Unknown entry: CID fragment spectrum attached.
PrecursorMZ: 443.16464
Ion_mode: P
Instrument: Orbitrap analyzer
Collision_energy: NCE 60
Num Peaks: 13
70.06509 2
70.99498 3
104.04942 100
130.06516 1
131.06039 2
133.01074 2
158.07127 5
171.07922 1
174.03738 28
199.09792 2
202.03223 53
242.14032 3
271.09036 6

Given [M+H]+, one obtains M = 443.16464 - 1.0073 = 442.1574 Da.
Mass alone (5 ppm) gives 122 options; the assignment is C24H22N6OS, error -0.5 ppm, RDBE 17.
Interpreting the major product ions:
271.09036 C15H15N2OS+, loss of C9H8N4
202.03223 C11H8NOS+, loss of C13H15N5
174.03738 C10H8NS+, loss of C14H15N5O
158.07127 C9H8N3+, loss of C15H15N3OS
Candidate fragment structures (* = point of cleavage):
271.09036 *CCN(CC*)C(=O)c1sc(-c2ccccc2)nc1C
202.03223 *C(=O)c1sc(-c2ccccc2)nc1C
174.03738 *c1sc(-c2ccccc2)nc1C
158.07127 *c1ccc(-c2ccncc2)nn1
Verdict: Cc1nc(-c2ccccc2)sc1C(=O)N1CCN(c2ccc(-c3ccncc3)nn2)CC1 (formula C24H22N6OS).
